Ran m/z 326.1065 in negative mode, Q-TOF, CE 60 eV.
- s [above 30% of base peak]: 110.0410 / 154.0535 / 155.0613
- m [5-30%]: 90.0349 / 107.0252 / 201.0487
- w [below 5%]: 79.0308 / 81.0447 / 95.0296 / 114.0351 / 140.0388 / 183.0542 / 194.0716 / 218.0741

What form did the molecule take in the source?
[M-H]-
Mass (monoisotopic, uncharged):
327.1132
Precursor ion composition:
C16H13FN5O2-
Top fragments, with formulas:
201.0487 C11H6FN2O-, 155.0613 C10H7N2-, 107.0252 C5H3N2O-
Identify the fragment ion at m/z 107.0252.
C5H3N2O-
The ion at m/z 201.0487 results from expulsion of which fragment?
C5H7N3O
Elemental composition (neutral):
C16H14FN5O2
Unsaturation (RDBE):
12
Which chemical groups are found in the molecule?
amide; benzene ring; pyrazole; aryl fluoride
Compound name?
N-(5-carbamoyl-1H-pyrrol-3-yl)-1-(2-fluorophenyl)-5-methyl-1H-pyrazole-4-carboxamide
Please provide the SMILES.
Cc1c(C(=O)Nc2c[nH]c(C(N)=O)c2)cnn1-c1ccccc1F
